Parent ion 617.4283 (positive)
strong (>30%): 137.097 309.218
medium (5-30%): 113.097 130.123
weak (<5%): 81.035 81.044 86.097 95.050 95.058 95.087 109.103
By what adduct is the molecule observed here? [2M+H]+. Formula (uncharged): C17H28N2O3. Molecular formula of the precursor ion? C34H57N4O6+. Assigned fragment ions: 309.218 C17H29N2O3+, 137.097 C9H13O+, 113.097 C7H13O+. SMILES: CC(NC(=O)NC(c1ccco1)C(C)(C)C)C1CCOCC1. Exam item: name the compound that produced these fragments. 3-[1-(furan-2-yl)-2,2-dimethylpropyl]-1-[1-(oxan-4-yl)ethyl]urea. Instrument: Bruker timsTOF Pro 2. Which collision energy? stepped 20/40/60 eV. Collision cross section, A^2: 248.5.
